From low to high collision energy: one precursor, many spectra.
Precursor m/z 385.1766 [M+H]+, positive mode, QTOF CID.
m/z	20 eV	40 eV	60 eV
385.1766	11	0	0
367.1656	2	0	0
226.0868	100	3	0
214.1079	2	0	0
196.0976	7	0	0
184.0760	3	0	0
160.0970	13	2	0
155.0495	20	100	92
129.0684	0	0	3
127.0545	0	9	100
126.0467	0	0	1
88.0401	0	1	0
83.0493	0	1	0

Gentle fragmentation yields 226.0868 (C14H12NO2+) as the main ion, while stronger fragmentation makes 127.0545 (C10H7+) the main ion.
1. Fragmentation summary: 226.0868 C14H12NO2+; 160.0970 C7H14NO3+; 155.0495 C11H7O+; 127.0545 C10H7+
2. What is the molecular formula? C21H24N2O5
3. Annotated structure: O=C(O)CN(C(=O)CCNC(=O)c1ccc2ccccc2c1)C1CCOCC1
